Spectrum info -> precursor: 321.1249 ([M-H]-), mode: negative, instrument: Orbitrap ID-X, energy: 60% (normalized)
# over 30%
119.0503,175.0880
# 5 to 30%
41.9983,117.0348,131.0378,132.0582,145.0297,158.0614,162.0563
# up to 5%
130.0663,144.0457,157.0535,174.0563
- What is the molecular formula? C19H18N2O3
- Signature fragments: 41.9983 = cyanate
- Which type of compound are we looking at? Organoheterocyclic compounds / Indoles and derivatives
- Proposed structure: O=C(C=Cc1ccc(O)cc1)NCCc1c[nH]c2ccc(O)cc12
- Compound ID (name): N-(p-Coumaroyl) Serotonin
- Source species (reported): Carthamus tinctorius, Amorphophallus konjac, Centaurea nigra, Centaurea montana
